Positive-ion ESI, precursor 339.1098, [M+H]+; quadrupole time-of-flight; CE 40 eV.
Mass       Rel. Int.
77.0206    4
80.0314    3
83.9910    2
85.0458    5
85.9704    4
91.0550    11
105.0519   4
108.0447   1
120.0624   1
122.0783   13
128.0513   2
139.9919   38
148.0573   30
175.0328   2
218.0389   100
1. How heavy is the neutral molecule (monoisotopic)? 338.1013
2. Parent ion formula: C15H17F2N4OS+
3. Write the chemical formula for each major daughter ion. 218.0389 C10H8N3OS+; 148.0573 C6H8F2NO+; 139.9919 C4H2N3OS+; 122.0783 C5H10F2N+; 105.0519 C5H7F2+; 85.0458 C5H6F+; 80.0314 C2H4F2N+; 77.0206 C3H3F2+
4. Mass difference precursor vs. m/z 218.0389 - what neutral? C5H9F2N
5. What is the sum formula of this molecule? C15H16F2N4OS
6. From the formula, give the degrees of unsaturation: 9
7. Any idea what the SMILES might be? O=C(Nc1nnc(Cc2ccccc2)s1)N1CCCC1C(F)F
